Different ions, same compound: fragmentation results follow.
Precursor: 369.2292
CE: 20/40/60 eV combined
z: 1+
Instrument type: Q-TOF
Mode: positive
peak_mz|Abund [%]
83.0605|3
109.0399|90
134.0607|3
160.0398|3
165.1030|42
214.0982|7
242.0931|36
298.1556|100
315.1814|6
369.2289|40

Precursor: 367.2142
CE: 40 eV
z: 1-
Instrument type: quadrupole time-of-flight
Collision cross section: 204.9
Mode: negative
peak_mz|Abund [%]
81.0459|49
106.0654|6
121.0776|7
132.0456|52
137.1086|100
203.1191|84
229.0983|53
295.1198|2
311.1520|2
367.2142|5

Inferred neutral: 368.2219 from 369.2292 as [M+H]+, 368.2215 from 367.2142 as [M-H]-
1. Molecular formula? C21H28N4O2
2. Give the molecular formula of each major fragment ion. from the [M-H]- precursor, 229.0983 C13H13N2O2-, 203.1191 C12H15N2O-, 137.1086 C8H13N2-, 132.0456 C8H6NO-, 81.0459 C4H5N2-
3. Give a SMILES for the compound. CCC(C)n1ncc(C(=O)Nc2cc(C(=O)NCC3CC3)ccc2C)c1C
4. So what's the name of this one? 1-(butan-2-yl)-N-{5-[(cyclopropylmethyl)carbamoyl]-2-methylphenyl}-5-methyl-1H-pyrazole-4-carboxamide
